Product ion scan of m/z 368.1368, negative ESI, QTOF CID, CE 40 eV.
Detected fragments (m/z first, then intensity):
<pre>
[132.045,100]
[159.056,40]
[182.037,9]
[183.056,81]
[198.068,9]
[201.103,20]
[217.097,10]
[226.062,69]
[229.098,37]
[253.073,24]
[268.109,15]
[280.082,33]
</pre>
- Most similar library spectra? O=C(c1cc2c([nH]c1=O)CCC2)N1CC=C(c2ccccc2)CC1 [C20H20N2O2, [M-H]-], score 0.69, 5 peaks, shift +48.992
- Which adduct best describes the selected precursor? [M-H]-
- Formulas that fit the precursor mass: C18H19N5O4 (+1.0 ppm), C10H23N7O6S (+2.8 ppm), C12H28N5O2PS2 (+5.1 ppm), C9H22F3N5O7 (-8.3 ppm), C13H22ClF6N3 (+9.3 ppm); 77 CHNOPSFCl formulas within 10 ppm
- Formula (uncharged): C18H19N5O4
- Elucidated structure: CC(C)c1noc2nc(C3CC3)cc(C(=O)Nc3cnn(CC(=O)O)c3)c12
